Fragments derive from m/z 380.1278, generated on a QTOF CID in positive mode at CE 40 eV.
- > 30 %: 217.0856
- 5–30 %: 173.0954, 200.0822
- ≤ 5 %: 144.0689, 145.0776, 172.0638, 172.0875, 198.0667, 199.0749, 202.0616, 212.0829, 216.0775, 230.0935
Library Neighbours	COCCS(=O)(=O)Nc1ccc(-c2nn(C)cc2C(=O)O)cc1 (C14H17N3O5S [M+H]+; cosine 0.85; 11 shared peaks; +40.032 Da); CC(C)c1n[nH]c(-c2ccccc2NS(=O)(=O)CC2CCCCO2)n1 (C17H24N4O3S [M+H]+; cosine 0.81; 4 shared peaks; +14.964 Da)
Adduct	[M+H]+
Formula	C17H21N3O5S
Smiles	Cn1cc(C(=O)O)c(-c2ccc(NS(=O)(=O)CC3CCCCO3)cc2)n1
